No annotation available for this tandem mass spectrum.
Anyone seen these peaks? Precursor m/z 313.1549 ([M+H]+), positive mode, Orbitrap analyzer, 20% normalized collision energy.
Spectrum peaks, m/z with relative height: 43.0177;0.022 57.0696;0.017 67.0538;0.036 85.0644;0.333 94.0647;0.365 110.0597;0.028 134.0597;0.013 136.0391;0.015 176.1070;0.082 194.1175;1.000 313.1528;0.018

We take [M+H]+, so the intact neutral weighs 313.1549 - 1.0073 = 312.1476 Da.
Mass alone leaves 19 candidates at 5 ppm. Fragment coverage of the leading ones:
C18H20N2O3 +0.7 ppm, 100%
C15H21FN2O4 -2.9 ppm, 100%
C13H21ClN6O +3.5 ppm, 100%
C12H21N6O2P +4.0 ppm, 100%
Candidate C18H20N2O3 preferred (+0.7 ppm, RDBE 10); candidates such as C15H21FN2O4 achieve the same coverage only with more heteroatom kinds.
The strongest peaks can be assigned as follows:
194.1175 C11H16NO2+, loss of C7H5NO
176.1070 C11H14NO+, loss of C7H7NO2
94.0647 C6H8N+, loss of C12H13NO3
85.0644 C5H9O+, loss of C13H12N2O2
67.0538 C5H7+, loss of C13H14N2O3
Which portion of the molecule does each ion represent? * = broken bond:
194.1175 *Nc1ccccc1OCC1CCCO1
94.0647 *Nc1ccccc1
85.0644 *CC1CCCO1
Our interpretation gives N-phenyl-N'-[2-(tetrahydro-2-furanylmethoxy)phenyl]urea (C18H20N2O3): O=C(Nc1ccccc1)Nc1ccccc1OCC1CCCO1
